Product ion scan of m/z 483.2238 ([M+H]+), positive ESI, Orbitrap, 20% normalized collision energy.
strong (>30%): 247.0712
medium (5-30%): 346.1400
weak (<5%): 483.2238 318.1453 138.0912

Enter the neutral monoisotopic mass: 482.2165. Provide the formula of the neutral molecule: C25H30N4O6. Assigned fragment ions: 346.1400 C17H20N3O5+, 318.1453 C16H20N3O4+, 247.0712 C12H11N2O4+. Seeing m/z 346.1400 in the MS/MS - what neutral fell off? C8H11NO. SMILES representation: c1cc(CCNC(=O)C(NC(=O)Cn2cnc3cc(OC)c(OC)cc3c2=O)C(C)C)ccc1O.
